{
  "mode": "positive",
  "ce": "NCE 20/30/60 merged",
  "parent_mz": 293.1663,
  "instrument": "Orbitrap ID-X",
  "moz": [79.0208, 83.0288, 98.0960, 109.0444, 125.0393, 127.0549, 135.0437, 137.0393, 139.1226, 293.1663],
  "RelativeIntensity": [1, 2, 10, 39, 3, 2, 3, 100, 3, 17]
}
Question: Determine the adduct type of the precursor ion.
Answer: [M+H]+
Question: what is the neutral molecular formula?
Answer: C16H21FN2O2
Question: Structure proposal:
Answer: CC(=O)NCC1CCN(C(=O)c2ccc(F)cc2C)CC1
